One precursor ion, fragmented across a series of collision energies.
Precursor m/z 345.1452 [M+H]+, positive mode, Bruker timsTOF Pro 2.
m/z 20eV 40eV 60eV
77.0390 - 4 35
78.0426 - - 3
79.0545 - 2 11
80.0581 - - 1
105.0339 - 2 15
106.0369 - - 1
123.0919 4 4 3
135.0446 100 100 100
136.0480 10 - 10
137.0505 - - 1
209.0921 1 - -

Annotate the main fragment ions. 135.0446 C8H7O2+, 105.0339 C7H5O+, 79.0545 C6H7+, 77.0390 C6H5+
Chemical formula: C18H20N2O5
Proposed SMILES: O=C(O)c1coc(CN(Cc2ccc3c(c2)OCO3)C2CCCC2)n1
Name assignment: 2-({[(1,3-dioxaindan-5-yl)methyl](cyclopentyl)amino}methyl)-1,3-oxazole-4-carboxylic acid
